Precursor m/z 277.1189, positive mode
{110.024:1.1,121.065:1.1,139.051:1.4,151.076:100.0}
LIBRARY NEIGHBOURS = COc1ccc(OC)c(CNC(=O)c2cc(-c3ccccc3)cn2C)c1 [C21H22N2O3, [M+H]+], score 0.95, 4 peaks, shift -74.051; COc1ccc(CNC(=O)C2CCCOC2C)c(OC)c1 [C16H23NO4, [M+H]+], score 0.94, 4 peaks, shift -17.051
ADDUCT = [M+H]+
FORMULA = C14H16N2O4
FRAGMENTS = 151.076 C9H11O2+
GROUPS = amide; methoxy; benzene ring
SMILES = COc1cc(CNC(=O)c2cc(C)no2)cc(OC)c1
INSTRUMENT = Bruker timsTOF Pro 2
COLLISION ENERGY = 20 eV
CCS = 165.5
